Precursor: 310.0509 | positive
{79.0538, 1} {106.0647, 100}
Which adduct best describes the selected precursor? [M+H]+. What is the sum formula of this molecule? C14H13Cl2N3O. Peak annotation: 106.0647 C7H8N+. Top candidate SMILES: O=C(NCCc1ccncc1)Nc1ccc(Cl)c(Cl)c1. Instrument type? Orbitrap ID-X. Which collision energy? NCE 60.
